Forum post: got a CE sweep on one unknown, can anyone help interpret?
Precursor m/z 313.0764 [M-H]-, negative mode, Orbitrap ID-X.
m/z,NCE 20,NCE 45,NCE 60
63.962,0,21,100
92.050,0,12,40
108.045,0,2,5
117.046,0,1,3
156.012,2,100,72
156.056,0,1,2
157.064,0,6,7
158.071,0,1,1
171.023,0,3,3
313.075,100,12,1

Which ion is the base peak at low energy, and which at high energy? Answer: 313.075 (C15H13N4O2S-) and 63.962 (O2S-), respectively.
Composition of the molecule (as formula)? C15H14N4O2S
Report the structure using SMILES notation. Nc1ccc(S(=O)(=O)Nc2ccnn2-c2ccccc2)cc1
Can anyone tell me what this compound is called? sulfaphenazole
